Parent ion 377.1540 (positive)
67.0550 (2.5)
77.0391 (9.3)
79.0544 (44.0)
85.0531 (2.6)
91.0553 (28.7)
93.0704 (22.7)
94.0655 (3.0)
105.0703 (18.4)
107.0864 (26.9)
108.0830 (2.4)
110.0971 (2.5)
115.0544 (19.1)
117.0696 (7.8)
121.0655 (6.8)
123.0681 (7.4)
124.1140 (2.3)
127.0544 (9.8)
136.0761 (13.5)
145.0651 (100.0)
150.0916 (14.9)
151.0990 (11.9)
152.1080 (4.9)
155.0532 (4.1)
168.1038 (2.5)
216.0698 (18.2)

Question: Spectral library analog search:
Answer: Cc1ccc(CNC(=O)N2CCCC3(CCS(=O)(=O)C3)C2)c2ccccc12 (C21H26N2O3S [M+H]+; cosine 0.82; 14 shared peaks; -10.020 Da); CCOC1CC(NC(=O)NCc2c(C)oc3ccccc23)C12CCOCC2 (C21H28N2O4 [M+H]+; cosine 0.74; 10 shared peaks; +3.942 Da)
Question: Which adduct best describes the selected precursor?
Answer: [M+H]+
Question: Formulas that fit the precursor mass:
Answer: C12H24N8O2S2 (+1.0 ppm), C19H24N2O4S (+2.8 ppm), C9H23ClF2N10S (-4.6 ppm); 109 CHNOPSFCl formulas within 10 ppm
Question: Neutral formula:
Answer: C19H24N2O4S
Question: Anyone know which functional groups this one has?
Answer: sulfone, urea, benzene ring, piperidine, furan
Question: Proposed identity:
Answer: N-[(3-methyl-1-benzofuran-2-yl)methyl]-2,2-dioxo-2lambda6-thia-7-azaspiro[4.5]decane-7-carboxamide
Question: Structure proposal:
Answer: Cc1c(CNC(=O)N2CCCC3(CCS(=O)(=O)C3)C2)oc2ccccc12
Question: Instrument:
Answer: Bruker timsTOF Pro 2
Question: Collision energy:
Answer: 60 eV
Question: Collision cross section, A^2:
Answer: 263.8
